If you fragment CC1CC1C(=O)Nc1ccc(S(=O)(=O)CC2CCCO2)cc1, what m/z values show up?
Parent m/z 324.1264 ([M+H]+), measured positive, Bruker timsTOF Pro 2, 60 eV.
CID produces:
77.0385	50 <C6H5+>
80.0496	21 <C5H6N+>
83.0492	72 <C5H7O+>
92.0499	100 <C6H6N+>
108.0444	75
130.0651	27 <C9H8N+>
140.0168	23 <C6H6NOS+>
